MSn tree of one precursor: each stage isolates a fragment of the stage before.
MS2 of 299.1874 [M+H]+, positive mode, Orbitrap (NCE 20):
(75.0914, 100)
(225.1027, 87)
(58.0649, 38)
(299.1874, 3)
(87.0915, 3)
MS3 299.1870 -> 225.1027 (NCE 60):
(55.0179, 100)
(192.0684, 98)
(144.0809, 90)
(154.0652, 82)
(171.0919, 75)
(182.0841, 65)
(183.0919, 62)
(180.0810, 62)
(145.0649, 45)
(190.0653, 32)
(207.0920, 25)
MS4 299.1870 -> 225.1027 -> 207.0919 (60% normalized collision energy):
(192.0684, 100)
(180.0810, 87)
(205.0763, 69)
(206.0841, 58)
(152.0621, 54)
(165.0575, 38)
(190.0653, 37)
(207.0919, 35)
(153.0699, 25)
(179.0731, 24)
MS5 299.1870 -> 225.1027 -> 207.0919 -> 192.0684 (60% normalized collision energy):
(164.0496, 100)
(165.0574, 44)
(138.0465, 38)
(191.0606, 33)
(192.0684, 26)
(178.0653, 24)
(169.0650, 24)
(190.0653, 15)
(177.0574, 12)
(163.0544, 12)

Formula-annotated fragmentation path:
C17H23N4O+ -(C3H10N2)-> C14H13N2O+ -(H2O)-> C14H11N2+ -(CH3)-> C13H8N2+
{"formula": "C17H22N4O", "smiles": "C=CC(=O)Nc1cccc(-c2c[nH]cc2CN(C)CCN)c1"}
